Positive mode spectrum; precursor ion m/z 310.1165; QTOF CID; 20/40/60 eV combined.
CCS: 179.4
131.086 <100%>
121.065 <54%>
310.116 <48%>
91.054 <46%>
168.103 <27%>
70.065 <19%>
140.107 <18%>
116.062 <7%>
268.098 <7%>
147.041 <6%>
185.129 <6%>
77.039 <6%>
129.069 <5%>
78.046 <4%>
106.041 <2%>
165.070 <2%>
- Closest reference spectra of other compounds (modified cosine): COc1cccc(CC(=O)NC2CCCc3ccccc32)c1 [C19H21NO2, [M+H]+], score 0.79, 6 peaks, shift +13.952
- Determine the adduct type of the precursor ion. [M+Na]+
- What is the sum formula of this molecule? C15H17N3O3
- Fragment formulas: 168.103 C9H14NO2+; 147.041 C7H8NaO2+; 131.086 C10H11+; 129.069 C10H9+; 121.065 C8H9O+; 116.062 C9H8+; 91.054 C7H7+; 77.039 C6H5+
- SMILES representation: C=CCc1ccc(OCC(=O)Nc2cc[nH]n2)c(OC)c1
- What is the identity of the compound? 2-[2-methoxy-4-(prop-2-en-1-yl)phenoxy]-N-(1H-pyrazol-3-yl)acetamide
